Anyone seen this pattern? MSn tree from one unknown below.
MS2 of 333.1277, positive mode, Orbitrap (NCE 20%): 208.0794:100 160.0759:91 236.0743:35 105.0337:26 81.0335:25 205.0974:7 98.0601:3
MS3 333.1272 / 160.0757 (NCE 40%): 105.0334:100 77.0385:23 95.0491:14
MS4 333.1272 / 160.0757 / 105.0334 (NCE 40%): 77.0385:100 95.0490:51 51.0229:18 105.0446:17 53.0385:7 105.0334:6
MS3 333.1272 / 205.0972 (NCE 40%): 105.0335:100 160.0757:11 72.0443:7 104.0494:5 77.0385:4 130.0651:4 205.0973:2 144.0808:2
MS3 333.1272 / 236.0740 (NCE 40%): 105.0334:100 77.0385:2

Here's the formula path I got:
C17H21N2O3S+, minus C7H11NO2S gives C10H10NO+, minus C3H5N gives C7H5O+
C17H21N2O3S+, minus C6H8OS gives C11H13N2O2+
C17H21N2O3S+, minus C5H7NO gives C12H14NO2S+
1. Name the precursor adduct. [M+H]+
2. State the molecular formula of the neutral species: C17H20N2O3S
3. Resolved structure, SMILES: CSCCC(NC(=O)c1ccccc1)C(=O)NCc1ccco1
4. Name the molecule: N-[1-{[(2-furylmethyl)amino]carbonyl}-3-(methylsulfanyl)propyl]benzamide
